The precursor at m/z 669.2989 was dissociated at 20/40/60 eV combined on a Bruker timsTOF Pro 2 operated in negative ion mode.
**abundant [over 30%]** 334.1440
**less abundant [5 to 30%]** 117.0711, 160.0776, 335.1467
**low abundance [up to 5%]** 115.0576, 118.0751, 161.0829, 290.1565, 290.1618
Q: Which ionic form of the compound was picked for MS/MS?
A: [2M-H]-
Q: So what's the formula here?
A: C21H21NO3
Q: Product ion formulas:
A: 334.1440 C21H20NO3-, 160.0776 C10H10NO-, 117.0711 C9H9-
Q: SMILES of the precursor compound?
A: O=C(O)C1CN(C(=O)c2cccc3c2CCC3)CC1c1ccccc1
